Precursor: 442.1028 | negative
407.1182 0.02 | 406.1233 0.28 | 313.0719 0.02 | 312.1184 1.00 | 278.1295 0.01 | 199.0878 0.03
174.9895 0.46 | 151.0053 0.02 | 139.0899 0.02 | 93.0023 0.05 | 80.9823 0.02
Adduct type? [M+Cl]-
Neutral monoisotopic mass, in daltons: 407.1337
Formula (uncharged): C19H25N3O3S2
Key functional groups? amide, sulfone, tertiary amine, pyridine, piperidine, thiophene
Name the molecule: N-{[5-(ethanesulfonyl)thiophen-2-yl]methyl}-1-[(pyridin-4-yl)methyl]piperidine-2-carboxamide
Candidate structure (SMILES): CCS(=O)(=O)c1ccc(CNC(=O)C2CCCCN2Cc2ccncc2)s1
Instrument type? Bruker timsTOF Pro 2
Collision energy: 40 eV
Collision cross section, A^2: 201.0
